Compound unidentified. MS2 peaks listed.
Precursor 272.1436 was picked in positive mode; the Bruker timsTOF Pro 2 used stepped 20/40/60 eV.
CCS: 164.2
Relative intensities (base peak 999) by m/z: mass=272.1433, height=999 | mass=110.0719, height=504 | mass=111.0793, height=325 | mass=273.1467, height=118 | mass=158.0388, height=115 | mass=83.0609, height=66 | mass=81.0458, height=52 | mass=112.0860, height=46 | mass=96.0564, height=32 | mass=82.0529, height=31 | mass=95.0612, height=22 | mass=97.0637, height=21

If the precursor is [M+H]+, then M = 272.1436 - 1.0073 = 271.1363 Da.
Of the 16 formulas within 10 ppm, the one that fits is C12H21N3O2S (+3.2 ppm, RDBE 4).
How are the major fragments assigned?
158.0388 C5H8N3OS+, loss of C7H14O
110.0719 C5H8N3+, loss of C7H14O2S
96.0564 C4H6N3+, loss of C8H16O2S
83.0609 C4H7N2+, loss of C8H15NO2S
82.0529 C4H6N2+, loss of C8H16NO2S
81.0458 C4H5N2+, loss of C8H17NO2S
For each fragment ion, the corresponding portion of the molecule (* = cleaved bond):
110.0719 *N(C)c1ccn(C)n1
83.0609 *c1ccn(C)n1
82.0529 *c1ccn(C)n1
81.0458 *c1ccn(C)n1
Final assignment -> 2-cyclopentyl-N-methyl-N-(1-methyl-1H-pyrazol-3-yl)ethane-1-sulfonamide, C12H21N3O2S, CN(c1ccn(C)n1)S(=O)(=O)CCC1CCCC1
